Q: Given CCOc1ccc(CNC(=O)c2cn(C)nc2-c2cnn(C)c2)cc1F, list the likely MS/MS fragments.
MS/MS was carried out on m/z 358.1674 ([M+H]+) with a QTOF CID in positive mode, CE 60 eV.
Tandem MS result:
77.040 18
105.035 16
120.056 3
125.041 100 C7H6FO+
148.051 5
189.078 5
